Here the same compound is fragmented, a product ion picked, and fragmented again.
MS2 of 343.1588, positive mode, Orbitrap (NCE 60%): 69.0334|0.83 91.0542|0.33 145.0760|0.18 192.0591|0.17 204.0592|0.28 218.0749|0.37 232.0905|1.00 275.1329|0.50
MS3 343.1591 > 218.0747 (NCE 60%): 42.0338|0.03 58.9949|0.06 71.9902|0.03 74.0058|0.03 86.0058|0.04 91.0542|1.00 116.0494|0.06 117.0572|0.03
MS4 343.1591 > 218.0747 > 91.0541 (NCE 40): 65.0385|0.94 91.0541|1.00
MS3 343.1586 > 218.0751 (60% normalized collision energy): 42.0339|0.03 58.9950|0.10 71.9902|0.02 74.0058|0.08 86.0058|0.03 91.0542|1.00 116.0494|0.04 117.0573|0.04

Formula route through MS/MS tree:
C18H23N4OS+ -(C7H11NO)-> C11H12N3S+ -(C4H5N3S)-> C7H7+
ADDUCT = [M+H]+
FORMULA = C18H22N4OS
SMILES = O=C(C1CC1)N1CCCN(c2nnc(Cc3ccccc3)s2)CC1
